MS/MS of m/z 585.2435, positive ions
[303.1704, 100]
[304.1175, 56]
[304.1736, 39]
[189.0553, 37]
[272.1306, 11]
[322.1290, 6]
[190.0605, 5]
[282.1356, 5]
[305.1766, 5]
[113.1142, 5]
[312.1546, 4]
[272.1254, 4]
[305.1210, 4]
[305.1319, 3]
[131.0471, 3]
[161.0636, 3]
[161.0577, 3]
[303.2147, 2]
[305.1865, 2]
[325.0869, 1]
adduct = [2M+Na]+
formula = C15H15N5O
precursor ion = C30H30N10NaO2+
rdbe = 11
smiles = N#CC1CCCC1NC(=O)c1cnn(-c2cccnc2)c1
instrument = Bruker timsTOF Pro 2
collision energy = 40 eV
ccs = 236.2
